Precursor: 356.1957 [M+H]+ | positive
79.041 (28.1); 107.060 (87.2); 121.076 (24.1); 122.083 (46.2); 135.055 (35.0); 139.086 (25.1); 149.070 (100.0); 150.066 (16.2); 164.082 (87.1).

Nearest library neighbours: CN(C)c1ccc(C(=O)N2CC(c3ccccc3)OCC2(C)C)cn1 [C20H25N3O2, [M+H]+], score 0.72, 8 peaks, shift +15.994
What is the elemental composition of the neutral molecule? C20H25N3O3
Elemental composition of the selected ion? C20H26N3O3+
Structure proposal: COCC1(CNC(=O)c2cnccc2N(C)C)OCCc2ccccc21
Instrument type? Orbitrap ID-X
CE: 60% (normalized)
